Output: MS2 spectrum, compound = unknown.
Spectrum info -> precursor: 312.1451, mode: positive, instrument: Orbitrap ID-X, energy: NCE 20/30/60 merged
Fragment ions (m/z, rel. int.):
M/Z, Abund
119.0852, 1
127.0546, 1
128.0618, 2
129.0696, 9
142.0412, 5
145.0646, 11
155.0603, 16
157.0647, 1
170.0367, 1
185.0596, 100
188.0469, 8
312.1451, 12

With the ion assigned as [M+H]+, the free molecule has mass 312.1451 - 1.0073 = 311.1378.
14 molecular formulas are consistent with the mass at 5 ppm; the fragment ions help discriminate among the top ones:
C16H17N5O2 -1.3 ppm, 94%
C8H19ClFN9O -2.2 ppm, 80%
C13H18FN5O3 -5.0 ppm, 24%
Given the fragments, C16H17N5O2 is the most plausible formula (-1.3 ppm; RDBE 11).
So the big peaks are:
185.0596 C12H9O2+, loss of C4H9N5
145.0646 C10H9O+, loss of C6H9N5O
142.0412 C10H6O+, loss of C6H12N5O
129.0696 C10H9+, loss of C6H9N5O2
Suggested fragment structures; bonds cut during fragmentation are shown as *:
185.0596 *C(=O)c1cc2ccccc2cc1OC
145.0646 *Oc1cc2ccccc2cc1*
142.0412 *Oc1cc2ccccc2cc1*
129.0696 *c1cc2ccccc2cc1*
Pretty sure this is 3-methoxy-N-(2-propyl-2H-tetraazol-5-yl)-2-naphthamide, C16H17N5O2, SMILES CCCn1nnc(NC(=O)c2cc3ccccc3cc2OC)n1.
